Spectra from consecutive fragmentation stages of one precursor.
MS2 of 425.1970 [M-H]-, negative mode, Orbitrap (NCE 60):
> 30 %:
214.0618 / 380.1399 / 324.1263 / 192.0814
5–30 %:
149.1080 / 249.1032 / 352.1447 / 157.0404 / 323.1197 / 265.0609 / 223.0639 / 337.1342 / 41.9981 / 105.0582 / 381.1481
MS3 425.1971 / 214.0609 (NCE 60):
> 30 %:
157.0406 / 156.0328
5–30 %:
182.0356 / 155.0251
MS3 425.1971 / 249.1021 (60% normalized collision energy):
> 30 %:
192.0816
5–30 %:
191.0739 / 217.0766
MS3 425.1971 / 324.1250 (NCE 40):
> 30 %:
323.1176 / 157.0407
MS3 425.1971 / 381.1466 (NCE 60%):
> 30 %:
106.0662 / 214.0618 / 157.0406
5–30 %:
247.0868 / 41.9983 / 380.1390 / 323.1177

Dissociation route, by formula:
C26H25N4O2-, minus C15H17N gives C11H8N3O2-
C26H25N4O2-, minus C4H9N2O gives C22H16N2O-
C26H25N4O2-, minus C2H6N gives C24H19N3O2-
1. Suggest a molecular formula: C26H26N4O2
2. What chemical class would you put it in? Organoheterocyclic compounds > Indoles and derivatives > Indolecarboxylic acids and derivatives
3. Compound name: MEK inhibitor
4. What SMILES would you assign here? CNC(=O)c1ccc2c(C(=Nc3cccc(CN(C)C)c3)c3ccccc3)c(O)[nH]c2c1
